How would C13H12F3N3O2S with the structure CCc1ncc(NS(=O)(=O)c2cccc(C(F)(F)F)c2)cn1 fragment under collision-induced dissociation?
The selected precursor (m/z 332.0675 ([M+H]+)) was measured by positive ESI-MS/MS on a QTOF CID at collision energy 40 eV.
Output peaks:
{95.0480;0.04 / 95.0609;0.08 "C5H7N2+" / 108.0565;0.02 / 122.0719;1.00 / 123.0792;0.34 / 332.0680;0.02 "C13H13F3N3O2S+"}
Collision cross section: 172.7
